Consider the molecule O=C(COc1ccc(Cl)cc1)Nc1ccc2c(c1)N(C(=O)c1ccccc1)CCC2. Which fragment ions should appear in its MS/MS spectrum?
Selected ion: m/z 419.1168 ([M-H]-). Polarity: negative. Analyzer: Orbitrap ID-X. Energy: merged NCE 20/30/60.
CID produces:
<peaks>
126.9949	1000 (C6H4ClO-)
224.0711	27 (C14H10NO2-)
252.1020	119 (C16H14NO2-)
333.0790	38 (C20H14ClN2O-)
333.1174	24
361.1102	388 (C22H18ClN2O-)
419.1161	322 (C24H20ClN2O3-)
</peaks>
